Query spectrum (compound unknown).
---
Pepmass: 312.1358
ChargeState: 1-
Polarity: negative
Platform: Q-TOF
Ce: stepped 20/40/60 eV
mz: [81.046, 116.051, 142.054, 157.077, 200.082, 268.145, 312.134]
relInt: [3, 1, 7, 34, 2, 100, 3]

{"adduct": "[M-H]-", "neutral_mass": "313.1426", "precursor_ion": "C17H18N3O3-", "fragments": "268.145 C16H18N3O-; 157.077 C10H9N2-; 142.054 C9H6N2-", "neutral_losses": "CO2 (carbon dioxide) to 268.145", "formula": "C17H19N3O3", "rdbe": "10", "groups": "carboxylic acid; amide; benzene ring; pyrrolidine; pyrazole", "smiles": "Cc1ccn(-c2ccc(C(=O)N3CCCC3CC(=O)O)cc2)n1"}
